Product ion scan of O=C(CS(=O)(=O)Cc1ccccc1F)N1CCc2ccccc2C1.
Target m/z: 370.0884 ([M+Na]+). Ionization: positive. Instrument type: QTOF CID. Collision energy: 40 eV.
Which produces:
98.098 [4]; 109.045 [100] [C7H6F+]; 117.071 [4]; 119.085 [5] [C9H11+]; 132.082 [6]; 137.059 [3]; 149.074 [4]; 154.061 [5] [C9H9NNa+]; 154.066 [5]; 160.077 [6]; 160.080 [15]; 166.061 [4] [C10H9NNa+]; 196.076 [4]; 197.078 [13]; 197.084 [23]; 370.087 [15] [C18H18FNNaO3S+]
